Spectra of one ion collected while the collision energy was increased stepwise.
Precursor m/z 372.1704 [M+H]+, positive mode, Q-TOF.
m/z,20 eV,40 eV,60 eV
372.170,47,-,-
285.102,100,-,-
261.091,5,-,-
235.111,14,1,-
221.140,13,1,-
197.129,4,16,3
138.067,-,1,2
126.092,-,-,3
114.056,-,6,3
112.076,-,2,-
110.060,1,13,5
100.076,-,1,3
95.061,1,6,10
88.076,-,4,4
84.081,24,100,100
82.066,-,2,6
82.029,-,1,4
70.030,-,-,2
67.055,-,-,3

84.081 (C5H10N+) becomes the base peak at high energy, while 285.102 (C11H17N4O3S+) holds that role at low energy.
Question: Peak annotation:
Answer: 285.102 C11H17N4O3S+, 235.111 C9H19N2O3S+, 221.140 C11H17N4O+, 110.060 C6H8NO+, 95.061 C5H7N2+, 84.081 C5H10N+
Question: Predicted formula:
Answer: C15H25N5O4S
Question: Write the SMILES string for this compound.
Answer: O=C(NCCc1cn[nH]c1)N1CCCC(S(=O)(=O)N2CCOCC2)C1
